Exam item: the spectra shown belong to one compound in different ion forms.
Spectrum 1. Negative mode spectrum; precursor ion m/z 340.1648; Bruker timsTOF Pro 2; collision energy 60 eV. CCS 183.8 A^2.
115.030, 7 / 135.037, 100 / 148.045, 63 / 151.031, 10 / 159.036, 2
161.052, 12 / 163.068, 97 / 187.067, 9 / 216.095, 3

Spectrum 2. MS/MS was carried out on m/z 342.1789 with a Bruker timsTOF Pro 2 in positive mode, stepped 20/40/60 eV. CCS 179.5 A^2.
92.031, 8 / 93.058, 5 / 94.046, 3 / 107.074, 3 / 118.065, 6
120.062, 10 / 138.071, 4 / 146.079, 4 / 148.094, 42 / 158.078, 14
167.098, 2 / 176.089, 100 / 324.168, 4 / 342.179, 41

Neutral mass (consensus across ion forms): 341.1721 from 340.1648 as [M-H]-; 341.1716 from 342.1789 as [M+H]+
Q: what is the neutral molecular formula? C17H22F3N3O. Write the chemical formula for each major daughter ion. from the [M+H]+ precursor, 176.089 C8H12F2NO+; 158.078 C8H10F2N+; 148.094 C7H12F2N+; 120.062 C5H8F2N+; 92.031 C3H4F2N+. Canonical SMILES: C(=O)(Nc1ccc(F)cc1NC1CC1)C1CCN(CC(F)F)CC1.
